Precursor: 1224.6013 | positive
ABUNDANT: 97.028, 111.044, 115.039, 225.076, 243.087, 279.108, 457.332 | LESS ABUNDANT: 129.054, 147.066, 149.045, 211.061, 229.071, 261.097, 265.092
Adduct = [M+NH4]+
Formula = C57H90O27
Fragments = 279.108 C11H19O8+, 265.092 C10H17O8+, 261.097 C11H17O7+, 243.087 C11H15O6+, 211.061 C10H11O5+, 129.054 C6H9O3+, 115.039 C5H7O3+, 97.028 C5H5O2+
Smiles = CC1OC(OC2C(OC(=O)C34CCC(C)(C)CC3C3=CCC5C6(C)CC(O)C(OC7OC(CO)C(O)C(O)C7OC7OCC(O)C(O)C7O)C(C)(C(=O)O)C6CCC5(C)C3(C)CC4)OCC(O)C2O)C(O)C(O)C1OC1OCC(O)C(O)C1O
Instrument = Orbitrap ID-X
Collision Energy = NCE 20
